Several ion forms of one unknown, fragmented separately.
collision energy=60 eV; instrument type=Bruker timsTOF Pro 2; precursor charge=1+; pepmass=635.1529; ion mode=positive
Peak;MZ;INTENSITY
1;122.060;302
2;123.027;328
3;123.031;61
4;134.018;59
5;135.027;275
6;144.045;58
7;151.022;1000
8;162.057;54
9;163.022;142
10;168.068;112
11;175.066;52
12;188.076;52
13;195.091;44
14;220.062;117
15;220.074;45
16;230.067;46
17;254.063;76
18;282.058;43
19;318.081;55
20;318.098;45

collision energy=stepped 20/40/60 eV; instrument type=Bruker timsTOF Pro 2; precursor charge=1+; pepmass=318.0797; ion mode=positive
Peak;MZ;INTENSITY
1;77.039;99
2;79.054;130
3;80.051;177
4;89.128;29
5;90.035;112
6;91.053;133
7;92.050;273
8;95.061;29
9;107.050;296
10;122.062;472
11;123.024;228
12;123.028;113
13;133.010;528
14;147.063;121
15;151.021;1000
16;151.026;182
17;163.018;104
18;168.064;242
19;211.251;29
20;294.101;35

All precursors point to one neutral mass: 317.0728 from 635.1529 as [2M+H]+, 317.0724 from 318.0797 as [M+H]+.
1. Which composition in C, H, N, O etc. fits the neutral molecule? C16H15NO4S
2. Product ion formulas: from the [M+H]+ precursor, 168.064 C8H10NO3+; 151.021 C8H7OS+; 133.010 C8H5S+; 107.050 C7H7O+; 92.050 C6H6N+
3. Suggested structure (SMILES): O=C(O)COc1cccc(NC(=O)C2CC2c2ccsc2)c1
